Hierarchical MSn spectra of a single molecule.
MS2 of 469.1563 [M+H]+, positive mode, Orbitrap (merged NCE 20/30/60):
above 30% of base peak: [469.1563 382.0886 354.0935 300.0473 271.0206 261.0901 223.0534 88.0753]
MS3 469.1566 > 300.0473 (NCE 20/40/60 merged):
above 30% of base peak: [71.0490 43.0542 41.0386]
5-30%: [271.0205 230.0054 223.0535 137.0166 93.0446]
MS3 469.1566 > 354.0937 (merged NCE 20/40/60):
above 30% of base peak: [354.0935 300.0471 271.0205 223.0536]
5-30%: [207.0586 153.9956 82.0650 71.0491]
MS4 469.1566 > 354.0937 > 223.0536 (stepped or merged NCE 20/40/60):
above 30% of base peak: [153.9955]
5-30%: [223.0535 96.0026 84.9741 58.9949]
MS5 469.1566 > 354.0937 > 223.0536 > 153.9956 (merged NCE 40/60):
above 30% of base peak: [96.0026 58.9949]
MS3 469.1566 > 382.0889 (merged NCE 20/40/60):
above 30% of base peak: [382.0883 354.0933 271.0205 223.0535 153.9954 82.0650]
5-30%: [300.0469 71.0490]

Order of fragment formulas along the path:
C20H29N4O5S2+ -(C9H15NO2)-> C11H14N3O3S2+
C20H29N4O5S2+ -(C5H9NO2)-> C15H20N3O3S2+ -(C5H9NOS)-> C10H11N2O2S+ -(C4H7N)-> C6H4NO2S+
C20H29N4O5S2+ -(C4H9NO)-> C16H20N3O4S2+
- What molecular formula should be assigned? C20H28N4O5S2
- Propose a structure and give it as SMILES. Cc1sc(-c2noc(C(C)C)n2)cc1S(=O)(=O)N1CCC(C(=O)N2CCOCC2)CC1
